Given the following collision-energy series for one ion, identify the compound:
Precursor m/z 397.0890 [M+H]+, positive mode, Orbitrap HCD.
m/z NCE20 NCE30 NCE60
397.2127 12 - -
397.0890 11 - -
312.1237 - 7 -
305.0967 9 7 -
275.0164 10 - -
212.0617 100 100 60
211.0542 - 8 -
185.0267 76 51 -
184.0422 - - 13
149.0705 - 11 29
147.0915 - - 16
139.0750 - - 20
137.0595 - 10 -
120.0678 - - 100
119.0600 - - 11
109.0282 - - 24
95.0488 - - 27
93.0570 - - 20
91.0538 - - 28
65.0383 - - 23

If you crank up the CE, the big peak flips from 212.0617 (C9H12N2O2S+) to 120.0678 (C7H8N2+).
1. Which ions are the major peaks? 212.0617 C9H12N2O2S+, 185.0267 C8H9O3S+, 184.0422 C8H10NO2S+, 147.0915 C9H11N2+, 120.0678 C7H8N2+, 119.0600 C7H7N2+, 95.0488 C6H7O+, 93.0570 C6H7N+
2. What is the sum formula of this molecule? C17H20N2O5S2
3. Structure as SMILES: CCOc1ccc(S(=O)(=O)Nc2cccc(N3CCCS3(=O)=O)c2)cc1
